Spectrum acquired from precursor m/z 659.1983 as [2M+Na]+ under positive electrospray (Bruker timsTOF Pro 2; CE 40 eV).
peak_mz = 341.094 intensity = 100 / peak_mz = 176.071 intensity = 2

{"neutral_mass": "318.1038", "formula": "C16H18N2O3S", "smiles": "O=C(CN1CCCCCC1=O)OCc1nc2ccccc2s1"}
